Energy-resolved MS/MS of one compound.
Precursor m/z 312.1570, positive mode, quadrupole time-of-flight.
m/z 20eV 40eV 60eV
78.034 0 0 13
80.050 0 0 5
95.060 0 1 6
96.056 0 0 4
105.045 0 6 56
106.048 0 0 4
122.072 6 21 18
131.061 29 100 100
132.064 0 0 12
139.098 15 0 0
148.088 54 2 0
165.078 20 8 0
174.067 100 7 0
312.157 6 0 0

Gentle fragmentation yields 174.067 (C9H8N3O+) as the main ion, while stronger fragmentation makes 131.061 (C8H7N2+) the main ion.
adduct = [M+H]+
fragments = 174.067 C9H8N3O+; 165.078 C7H9N4O+; 148.088 C8H10N3+; 139.098 C6H11N4+; 131.061 C8H7N2+; 122.072 C6H8N3+; 105.045 C6H5N2+
formula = C15H17N7O
smiles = O=C(NCCNc1ncccn1)NCc1cn2ccccc2n1
